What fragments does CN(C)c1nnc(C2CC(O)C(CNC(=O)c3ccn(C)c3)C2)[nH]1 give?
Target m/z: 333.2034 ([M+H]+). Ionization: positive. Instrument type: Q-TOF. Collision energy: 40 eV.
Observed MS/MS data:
BEGIN PEAKS
• 191.130|18 (C10H15N4+)
• 179.130|5 (C9H15N4+)
• 163.099|5 (C8H11N4+)
• 108.045|100 (C6H6NO+)
• 80.050|2 (C5H6N+)
END PEAKS
CCS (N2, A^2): 181.1
